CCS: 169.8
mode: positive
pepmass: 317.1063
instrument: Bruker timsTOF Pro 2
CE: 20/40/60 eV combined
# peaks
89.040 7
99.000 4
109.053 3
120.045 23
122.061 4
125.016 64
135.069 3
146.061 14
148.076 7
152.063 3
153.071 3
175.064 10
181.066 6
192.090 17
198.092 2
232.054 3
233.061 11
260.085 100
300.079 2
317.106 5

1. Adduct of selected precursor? [M+H]+
2. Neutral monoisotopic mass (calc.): 316.0979
3. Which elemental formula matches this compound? C17H17ClN2O2
4. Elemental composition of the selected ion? C17H18ClN2O2+
5. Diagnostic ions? 125.016 = chlorobenzyl
6. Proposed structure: O=C1NCCC1Nc1ccccc1OCc1cccc(Cl)c1
